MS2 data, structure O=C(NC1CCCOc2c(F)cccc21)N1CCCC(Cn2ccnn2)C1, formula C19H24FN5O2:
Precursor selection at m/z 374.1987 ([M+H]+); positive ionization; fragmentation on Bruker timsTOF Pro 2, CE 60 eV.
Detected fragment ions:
125.0407   1.00 = C7H6FO+; 117.0709   0.82; 109.0457   0.67 = C7H6F+; 193.1093   0.52; 115.0551   0.46; 145.0658   0.37; 165.0716   0.37 = C10H10FO+; 98.0972   0.28 = C6H12N+; 150.0487   0.26; 91.0550   0.16; 81.0708   0.15 = C6H9+; 127.0556   0.14 = C7H8FO+; 79.0554   0.12; 141.1028   0.12 = C7H13N2O+; 137.0765   0.09 = C9H10F+; 111.0562   0.08; 97.0438   0.08 = C6H6F+; 96.0813   0.06 = C6H10N+; 102.0474   0.06
CCS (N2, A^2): 185.0
